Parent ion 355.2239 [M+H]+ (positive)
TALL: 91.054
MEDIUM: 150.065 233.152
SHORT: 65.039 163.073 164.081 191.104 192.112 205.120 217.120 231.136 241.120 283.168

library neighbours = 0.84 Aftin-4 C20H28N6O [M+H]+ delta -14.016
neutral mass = 354.2168
candidate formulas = C19H26N6O (-0.5 ppm), C14H26F4N6 (+3.2 ppm), C18H30N2O5 (+3.3 ppm); 17 CHNOPSFCl formulas within 5 ppm
formula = C19H26N6O
precursor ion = C19H27N6O+
diagnostic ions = 91.054 = benzyl/tropylium
groups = alcohol, benzene ring, imidazole, pyrimidine
smiles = N(Cc1ccccc1)c1nc(NC(CC)CO)nc2c1ncn2CCC
name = Ca2+ channel agonist 1
instrument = Orbitrap ID-X
collision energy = NCE 60%
